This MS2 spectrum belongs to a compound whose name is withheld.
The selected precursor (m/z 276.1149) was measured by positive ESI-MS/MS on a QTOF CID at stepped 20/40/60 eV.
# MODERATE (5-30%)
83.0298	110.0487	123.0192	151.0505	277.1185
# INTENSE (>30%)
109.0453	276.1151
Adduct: [M+H]+. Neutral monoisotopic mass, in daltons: 275.1070. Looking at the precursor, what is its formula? C14H15FN3O2+. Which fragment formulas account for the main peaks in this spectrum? 151.0505 C7H7N2O2+; 123.0192 C5H3N2O2+; 109.0453 C7H6F+. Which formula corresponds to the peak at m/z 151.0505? C7H7N2O2+. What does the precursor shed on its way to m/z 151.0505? C7H8FN. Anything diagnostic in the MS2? 109.0453 = fluorobenzyl. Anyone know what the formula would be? C14H14FN3O2. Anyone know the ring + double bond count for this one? 9. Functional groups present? amide, benzene ring, pyrazole, aryl fluoride. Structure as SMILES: O=C(NCc1ccc(F)cc1)c1cnn2c1OCCC2. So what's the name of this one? N-[(4-fluorophenyl)methyl]-5H,6H,7H-pyrazolo[3,2-b][1,3]oxazine-3-carboxamide.
